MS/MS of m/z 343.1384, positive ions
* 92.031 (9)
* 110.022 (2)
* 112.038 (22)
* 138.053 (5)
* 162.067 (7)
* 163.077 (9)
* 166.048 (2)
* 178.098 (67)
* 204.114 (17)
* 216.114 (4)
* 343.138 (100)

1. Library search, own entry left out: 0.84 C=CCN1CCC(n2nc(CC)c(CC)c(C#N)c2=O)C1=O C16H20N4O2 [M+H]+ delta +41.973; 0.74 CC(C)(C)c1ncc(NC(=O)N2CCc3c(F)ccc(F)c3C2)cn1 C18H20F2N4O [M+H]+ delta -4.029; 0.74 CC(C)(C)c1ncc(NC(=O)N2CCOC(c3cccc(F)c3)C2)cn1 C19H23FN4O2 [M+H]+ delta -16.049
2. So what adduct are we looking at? [M+H]+
3. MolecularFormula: C15H17F3N4O2
4. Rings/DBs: 8
5. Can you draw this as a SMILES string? CCc1nn(C2CCN(CC(F)(F)F)C2=O)c(=O)c(C#N)c1CC
6. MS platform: Bruker timsTOF Pro 2
7. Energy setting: 20/40/60 eV combined
8. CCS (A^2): 174.8
